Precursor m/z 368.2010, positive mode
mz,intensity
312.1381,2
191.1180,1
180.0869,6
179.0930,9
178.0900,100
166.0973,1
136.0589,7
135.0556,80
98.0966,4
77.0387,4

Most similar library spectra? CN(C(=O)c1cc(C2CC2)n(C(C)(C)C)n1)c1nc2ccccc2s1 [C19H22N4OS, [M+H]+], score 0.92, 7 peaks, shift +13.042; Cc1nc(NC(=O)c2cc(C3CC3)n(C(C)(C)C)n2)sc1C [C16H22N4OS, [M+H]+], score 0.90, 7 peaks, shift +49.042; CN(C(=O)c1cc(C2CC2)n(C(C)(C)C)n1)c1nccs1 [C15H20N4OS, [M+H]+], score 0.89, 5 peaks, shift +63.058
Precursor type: [M+H]+
Monoisotopic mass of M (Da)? 367.1930
Anyone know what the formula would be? C18H29N3O3S
Substructure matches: amide, sulfone, pyrazole
Best-matching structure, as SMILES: CN(C(=O)c1cc(C2CC2)n(C(C)(C)C)n1)C1CCCC1S(C)(=O)=O
Instrument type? Bruker timsTOF Pro 2
Collision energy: 40 eV
Collision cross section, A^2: 186.1
